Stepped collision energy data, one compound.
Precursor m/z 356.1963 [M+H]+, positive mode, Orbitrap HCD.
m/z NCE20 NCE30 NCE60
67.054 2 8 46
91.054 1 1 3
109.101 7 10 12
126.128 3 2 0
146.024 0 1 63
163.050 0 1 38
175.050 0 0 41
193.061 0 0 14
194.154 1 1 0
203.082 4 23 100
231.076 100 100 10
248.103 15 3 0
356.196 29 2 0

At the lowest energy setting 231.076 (C12H11N2O3+) is the base peak; at the highest, 203.082 (C11H11N2O2+) is.
- Assign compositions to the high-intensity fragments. 248.103 C12H14N3O3+, 231.076 C12H11N2O3+, 203.082 C11H11N2O2+, 175.050 C9H7N2O2+, 163.050 C8H7N2O2+, 146.024 C8H4NO2+, 109.101 C8H13+, 67.054 C5H7+
- Formula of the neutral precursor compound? C20H25N3O3
- Enter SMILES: O=C(CCCn1c(=O)[nH]c2ccccc2c1=O)NCCC1=CCCCC1
